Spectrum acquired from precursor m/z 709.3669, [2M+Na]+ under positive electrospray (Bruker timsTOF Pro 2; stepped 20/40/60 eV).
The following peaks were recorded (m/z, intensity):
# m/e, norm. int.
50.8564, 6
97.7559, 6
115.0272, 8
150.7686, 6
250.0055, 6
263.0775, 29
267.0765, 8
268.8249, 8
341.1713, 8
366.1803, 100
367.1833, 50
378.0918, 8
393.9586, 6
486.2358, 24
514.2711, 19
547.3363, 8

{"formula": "C19H25N3O3", "fragments": "267.0765 C15H11N2O3+; 115.0272 C5H4N2Na+", "smiles": "Cc1ccc(Cn2cccc(NC(=O)N(CCO)C(C)C)c2=O)cc1"}
